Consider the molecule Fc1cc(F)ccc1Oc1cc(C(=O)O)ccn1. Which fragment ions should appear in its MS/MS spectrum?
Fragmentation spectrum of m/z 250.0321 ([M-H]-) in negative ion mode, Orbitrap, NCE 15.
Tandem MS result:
over 30% at m/z 186.0357, 250.0313.
5 to 30% at m/z 129.0157, 230.0253.
up to 5% at m/z 206.0419.
